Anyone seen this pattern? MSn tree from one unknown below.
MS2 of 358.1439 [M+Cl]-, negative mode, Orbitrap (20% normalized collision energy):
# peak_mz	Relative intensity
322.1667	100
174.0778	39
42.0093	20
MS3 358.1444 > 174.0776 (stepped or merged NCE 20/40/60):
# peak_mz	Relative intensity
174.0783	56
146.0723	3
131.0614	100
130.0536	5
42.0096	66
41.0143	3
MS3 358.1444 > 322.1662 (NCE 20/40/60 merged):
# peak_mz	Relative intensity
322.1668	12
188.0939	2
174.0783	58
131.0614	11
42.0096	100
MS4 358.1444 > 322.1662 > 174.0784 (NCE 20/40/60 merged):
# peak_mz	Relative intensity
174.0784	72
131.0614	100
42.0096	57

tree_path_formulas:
C18H21ClN5O- -(C10H13ClO)-> C8H8N5-
C18H21ClN5O- -(ClH)-> C18H20N5O- -(C10H12O)-> C8H8N5-
1. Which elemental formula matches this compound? C18H21N5O
2. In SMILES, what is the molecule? Cc1ccc(-n2nnnc2NCC(O)c2cc(C)cc(C)c2)cc1
